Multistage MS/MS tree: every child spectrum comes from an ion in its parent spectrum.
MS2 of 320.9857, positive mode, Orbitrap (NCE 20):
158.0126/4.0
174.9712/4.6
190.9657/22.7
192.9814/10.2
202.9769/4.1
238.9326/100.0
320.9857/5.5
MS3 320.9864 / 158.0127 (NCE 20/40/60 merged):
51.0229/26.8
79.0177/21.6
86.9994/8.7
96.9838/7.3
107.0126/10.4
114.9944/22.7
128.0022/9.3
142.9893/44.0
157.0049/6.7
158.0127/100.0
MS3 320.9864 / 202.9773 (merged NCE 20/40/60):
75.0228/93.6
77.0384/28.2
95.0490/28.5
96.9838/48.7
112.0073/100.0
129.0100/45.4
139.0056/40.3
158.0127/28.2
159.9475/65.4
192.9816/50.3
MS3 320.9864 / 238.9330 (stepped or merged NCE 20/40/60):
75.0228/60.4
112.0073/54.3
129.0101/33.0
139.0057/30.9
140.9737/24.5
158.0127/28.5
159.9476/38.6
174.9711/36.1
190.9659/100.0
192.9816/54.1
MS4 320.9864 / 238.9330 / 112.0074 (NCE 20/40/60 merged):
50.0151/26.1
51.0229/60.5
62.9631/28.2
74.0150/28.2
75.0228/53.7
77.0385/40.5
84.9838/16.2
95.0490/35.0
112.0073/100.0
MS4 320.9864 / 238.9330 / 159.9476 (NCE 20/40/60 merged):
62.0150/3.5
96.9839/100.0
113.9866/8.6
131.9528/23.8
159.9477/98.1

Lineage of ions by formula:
C11H11Cl2N2O3S+, minus C4H6N2 gives C7H5Cl2O3S+, minus CClO3S gives C6H5Cl+
C11H11Cl2N2O3S+, minus C4H6N2 gives C7H5Cl2O3S+, minus CH3O2S gives C6H2Cl2O+
1. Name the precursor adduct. [M+H]+
2. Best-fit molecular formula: C11H10Cl2N2O3S
3. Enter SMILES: COc1cc(Cl)c(S(=O)(=O)n2ccc(C)n2)cc1Cl
4. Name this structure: 1-(2,5-dichloro-4-methoxybenzenesulfonyl)-3-methyl-1H-pyrazole
